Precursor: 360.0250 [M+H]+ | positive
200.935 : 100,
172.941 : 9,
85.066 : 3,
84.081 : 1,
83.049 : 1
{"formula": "C14H15BrFNO4", "fragments": "200.935 C7H3BrFO+, 172.941 C6H3BrF+, 85.066 C5H9O+", "groups": "carboxylic acid, amide, benzene ring, aryl fluoride, aryl bromide", "smiles": "C1COCCC1N(CC(=O)O)C(=O)c1cc(Br)ccc1F", "instrument": "Bruker timsTOF Pro 2", "collision_energy": "40 eV", "ccs": "168.0"}
